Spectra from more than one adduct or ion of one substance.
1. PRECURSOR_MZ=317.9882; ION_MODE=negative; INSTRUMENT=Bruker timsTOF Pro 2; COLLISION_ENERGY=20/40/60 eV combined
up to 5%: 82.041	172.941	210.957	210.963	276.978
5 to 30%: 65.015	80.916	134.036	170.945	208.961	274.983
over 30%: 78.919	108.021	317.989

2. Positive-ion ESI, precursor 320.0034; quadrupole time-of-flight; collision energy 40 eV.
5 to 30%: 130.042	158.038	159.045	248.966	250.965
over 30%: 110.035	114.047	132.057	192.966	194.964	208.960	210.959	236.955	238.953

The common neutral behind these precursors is 318.9955 from 317.9882 as [M-H]-; 318.9961 from 320.0034 as [M+H]+.
Identify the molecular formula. C13H10BrN3O2. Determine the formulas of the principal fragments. from the [M+H]+ precursor, 236.955 C10H6BrO2+, 208.960 C9H6BrO+, 192.966 C9H6Br+, 114.047 C9H6+, 110.035 C4H4N3O+. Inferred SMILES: O=C(Nc1cc[nH]n1)C1=Cc2cc(Br)ccc2OC1.
